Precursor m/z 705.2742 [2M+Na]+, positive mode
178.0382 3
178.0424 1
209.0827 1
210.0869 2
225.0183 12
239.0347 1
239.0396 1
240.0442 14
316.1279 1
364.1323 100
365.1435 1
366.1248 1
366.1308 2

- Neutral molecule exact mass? 341.1423
- Molecular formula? C16H19N7S
- Precursor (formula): C32H38N14NaS2+
- Main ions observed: 364.1323 C16H19N7NaS+
- Which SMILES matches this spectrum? C=CCn1c(SCc2ncnn2CCC)nnc1-c1cccnc1
- Known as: 3-[4-(prop-2-en-1-yl)-5-{[(1-propyl-1H-1,2,4-triazol-5-yl)methyl]sulfanyl}-4H-1,2,4-triazol-3-yl]pyridine
- Which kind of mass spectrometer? Bruker timsTOF Pro 2
- Energy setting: 60 eV
- Collision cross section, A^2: 255.8
